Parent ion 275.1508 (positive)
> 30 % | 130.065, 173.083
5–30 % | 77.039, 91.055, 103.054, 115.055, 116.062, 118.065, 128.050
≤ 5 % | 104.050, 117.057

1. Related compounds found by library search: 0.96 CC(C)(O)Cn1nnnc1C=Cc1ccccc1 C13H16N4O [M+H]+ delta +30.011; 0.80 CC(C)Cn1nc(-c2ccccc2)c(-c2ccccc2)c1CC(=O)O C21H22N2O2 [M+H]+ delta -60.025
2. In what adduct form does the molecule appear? [M+H]+
3. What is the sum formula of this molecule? C14H18N4O2
4. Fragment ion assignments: 173.083 C9H9N4+, 103.054 C8H7+, 91.055 C7H7+, 77.039 C6H5+
5. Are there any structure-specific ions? 91.055 = benzyl/tropylium, 77.039 = phenyl
6. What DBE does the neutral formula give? 8
7. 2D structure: CCOCC(O)Cn1nnnc1C=Cc1ccccc1
8. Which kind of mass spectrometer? Bruker timsTOF Pro 2
9. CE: 40 eV
10. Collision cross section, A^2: 171.8
